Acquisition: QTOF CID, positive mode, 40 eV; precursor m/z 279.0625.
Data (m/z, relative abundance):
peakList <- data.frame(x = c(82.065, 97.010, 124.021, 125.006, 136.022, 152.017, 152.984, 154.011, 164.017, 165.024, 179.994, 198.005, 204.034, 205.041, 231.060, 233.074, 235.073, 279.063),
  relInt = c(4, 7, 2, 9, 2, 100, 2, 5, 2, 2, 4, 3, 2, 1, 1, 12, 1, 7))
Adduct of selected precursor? [M+H]+. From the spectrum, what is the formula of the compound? C13H14N2OS2. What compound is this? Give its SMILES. CC1CC1c1nc2sc3c(c2c(=O)[nH]1)CCSC3.
